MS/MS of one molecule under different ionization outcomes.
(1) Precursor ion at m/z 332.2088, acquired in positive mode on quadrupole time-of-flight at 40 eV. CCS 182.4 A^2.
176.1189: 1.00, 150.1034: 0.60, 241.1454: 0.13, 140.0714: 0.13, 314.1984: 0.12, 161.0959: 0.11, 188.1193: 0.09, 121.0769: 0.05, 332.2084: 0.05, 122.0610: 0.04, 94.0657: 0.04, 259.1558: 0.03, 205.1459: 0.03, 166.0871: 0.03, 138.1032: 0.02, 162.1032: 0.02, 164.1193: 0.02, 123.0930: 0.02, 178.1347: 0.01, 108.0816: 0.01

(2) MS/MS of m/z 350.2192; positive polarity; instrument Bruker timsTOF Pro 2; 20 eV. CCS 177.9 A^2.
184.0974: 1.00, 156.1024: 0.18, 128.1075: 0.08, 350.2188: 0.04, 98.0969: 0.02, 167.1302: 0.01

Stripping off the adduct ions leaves 349.2121 from 332.2088 as [M+H-H2O]+; 349.2119 from 350.2192 as [M+H]+.
formula: C17H27N5O3
fragments: from the [M+H]+ precursor, 184.0974 C9H14NO3+; 156.1024 C8H14NO2+; 128.1075 C7H14NO+
smiles: COC1CCCCN(CC(=O)N2CCN(c3cnn(C)c3)CC2)C1=O
